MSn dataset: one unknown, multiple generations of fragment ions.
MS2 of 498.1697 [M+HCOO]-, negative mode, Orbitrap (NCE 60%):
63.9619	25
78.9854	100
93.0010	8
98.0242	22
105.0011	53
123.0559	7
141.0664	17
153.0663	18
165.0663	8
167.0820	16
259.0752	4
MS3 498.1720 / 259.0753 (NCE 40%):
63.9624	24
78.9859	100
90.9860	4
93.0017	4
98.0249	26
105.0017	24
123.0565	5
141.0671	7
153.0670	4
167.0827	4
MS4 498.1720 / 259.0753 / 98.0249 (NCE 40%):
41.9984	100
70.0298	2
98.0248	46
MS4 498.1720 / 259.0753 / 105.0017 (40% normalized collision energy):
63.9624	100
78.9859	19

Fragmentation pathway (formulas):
C25H28N3O6S-, minus C15H13NO2 gives C10H15N2O4S-, minus C6H11NO2S gives C4H4NO2-
C25H28N3O6S-, minus C15H13NO2 gives C10H15N2O4S-, minus C7H10N2O2 gives C3H5O2S-
Which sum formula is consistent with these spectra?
C24H27N3O4S
Assigned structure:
O=C(NCCN1CCS(=O)(=O)CC1)C1CC(=O)N(c2ccc3c(c2)Cc2ccccc2-3)C1
